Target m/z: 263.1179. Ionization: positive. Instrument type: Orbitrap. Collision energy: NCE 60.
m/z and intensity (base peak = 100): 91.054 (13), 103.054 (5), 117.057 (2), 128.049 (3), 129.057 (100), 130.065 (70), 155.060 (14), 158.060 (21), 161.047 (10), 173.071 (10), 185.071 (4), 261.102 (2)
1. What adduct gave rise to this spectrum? [M+H]+
2. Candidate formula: C17H14N2O
3. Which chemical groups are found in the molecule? amide, benzene ring, pyridine
4. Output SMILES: O=C(NCc1ccccc1)c1ccc2ncccc2c1
5. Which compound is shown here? N-benzylquinoline-6-carboxamide
